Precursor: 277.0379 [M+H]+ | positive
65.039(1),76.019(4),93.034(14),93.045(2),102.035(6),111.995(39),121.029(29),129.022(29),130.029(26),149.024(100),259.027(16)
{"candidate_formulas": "C13H9ClN2O3 (+1.6 ppm), C9H10F2N4S2 (-3.2 ppm), C8H10Cl2N6O (+4.7 ppm), C6H11F2N2O6P (-6.0 ppm), C10H9FO8 (+9.0 ppm); 51 CHNOPSFCl formulas within 10 ppm", "formula": "C13H9ClN2O3", "fragments": "149.024 C8H5O3+, 130.029 C8H4NO+, 129.022 C5H6ClN2+, 121.029 C7H5O2+, 111.995 C5H3ClN+", "smiles": "O=C(O)c1ccccc1C(=O)Nc1ccc(Cl)cn1", "instrument": "Bruker timsTOF Pro 2", "collision_energy": "40 eV", "ccs": "154.7"}
